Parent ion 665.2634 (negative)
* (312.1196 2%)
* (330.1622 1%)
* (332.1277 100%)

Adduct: [2M-H]-. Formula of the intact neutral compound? C16H19F4NO2. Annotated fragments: 332.1277 C16H18F4NO2-. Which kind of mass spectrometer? Bruker timsTOF Pro 2. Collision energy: 60 eV. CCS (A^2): 246.8.
